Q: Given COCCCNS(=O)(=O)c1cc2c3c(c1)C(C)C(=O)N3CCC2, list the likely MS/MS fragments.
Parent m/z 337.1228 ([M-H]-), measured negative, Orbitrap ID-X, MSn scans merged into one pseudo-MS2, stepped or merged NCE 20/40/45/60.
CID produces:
strong (>30%): 160.0397 161.0474 185.0833 186.0916 [C12H12NO-] 337.1214 [C16H21N2O4S-]
